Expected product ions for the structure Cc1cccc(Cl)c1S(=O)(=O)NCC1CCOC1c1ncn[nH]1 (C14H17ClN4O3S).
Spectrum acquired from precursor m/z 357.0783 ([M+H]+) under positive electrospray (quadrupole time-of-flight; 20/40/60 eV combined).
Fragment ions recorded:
78.034; 10 | 82.040; 7 | 83.049; 9 | 89.039; 13 | 95.061; 12 | 110.072; 7 | 122.072; 92 | 124.088; 11 | 125.016; 72 | 134.072; 11 | 140.083; 69 | 152.083; 61 | 188.978; 17 | 218.004; 7 | 357.079; 100
Ion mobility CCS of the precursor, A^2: 175.2
